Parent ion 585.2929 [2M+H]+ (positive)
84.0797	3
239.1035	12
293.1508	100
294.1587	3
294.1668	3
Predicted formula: C15H20N2O4. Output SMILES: C1C(OCC2CC2)CCCN1C(=O)c1cc(O)cc(O)n1. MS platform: Bruker timsTOF Pro 2. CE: 20 eV. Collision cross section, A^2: 239.6.
